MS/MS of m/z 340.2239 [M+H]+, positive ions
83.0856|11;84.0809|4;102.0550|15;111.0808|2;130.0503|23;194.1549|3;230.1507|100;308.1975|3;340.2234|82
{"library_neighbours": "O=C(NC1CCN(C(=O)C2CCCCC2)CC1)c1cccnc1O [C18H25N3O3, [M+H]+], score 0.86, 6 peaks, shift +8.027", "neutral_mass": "339.2158", "candidate_formulas": "C10H29N9O2S (+0.4 ppm), C17H29N3O4 (+2.4 ppm), C17H32ClF2NO (+7.6 ppm), C15H28F3N3O2 (+9.6 ppm); 24 CHNOPSFCl formulas within 10 ppm", "formula": "C17H29N3O4", "smiles": "COC(=O)N(C)CC(=O)NC1CCN(C(=O)C2CCCCC2)CC1", "instrument": "Bruker timsTOF Pro 2", "collision_energy": "20 eV", "ccs": "179.2"}
